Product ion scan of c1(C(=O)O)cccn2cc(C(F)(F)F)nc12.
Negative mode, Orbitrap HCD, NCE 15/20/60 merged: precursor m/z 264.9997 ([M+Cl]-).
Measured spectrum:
91.0297 100
185.0328 40 C8H4F3N2-
229.0227 16 C9H4F3N2O2-
